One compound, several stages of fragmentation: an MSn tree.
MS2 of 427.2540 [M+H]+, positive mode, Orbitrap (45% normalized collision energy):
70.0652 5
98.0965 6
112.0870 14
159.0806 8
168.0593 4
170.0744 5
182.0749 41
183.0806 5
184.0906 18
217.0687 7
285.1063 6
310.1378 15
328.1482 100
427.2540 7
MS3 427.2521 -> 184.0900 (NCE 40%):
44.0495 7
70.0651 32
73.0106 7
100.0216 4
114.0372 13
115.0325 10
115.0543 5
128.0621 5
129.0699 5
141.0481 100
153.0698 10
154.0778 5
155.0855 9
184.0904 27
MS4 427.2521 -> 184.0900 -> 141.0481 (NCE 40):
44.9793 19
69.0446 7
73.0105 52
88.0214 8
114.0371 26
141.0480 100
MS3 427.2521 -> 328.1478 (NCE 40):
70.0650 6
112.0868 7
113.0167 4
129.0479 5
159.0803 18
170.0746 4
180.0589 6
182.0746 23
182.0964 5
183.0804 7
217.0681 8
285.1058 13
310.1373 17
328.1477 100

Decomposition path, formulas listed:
C24H35N4OS+ -(C16H21NO)-> C8H14N3S+ -(C2H5N)-> C6H9N2S+
C24H35N4OS+ -(C6H13N)-> C18H22N3OS+
FORMULA	C24H34N4OS
NAME	1-(4-{4-[(4-METHYLPIPERIDIN-1-YL)METHYL]-1,3-THIAZOL-2-YL}PIPERAZIN-1-YL)-4-PHENYLBUTAN-1-ONE
SMILES	CC1CCN(Cc2csc(N3CCN(C(=O)CCCc4ccccc4)CC3)n2)CC1
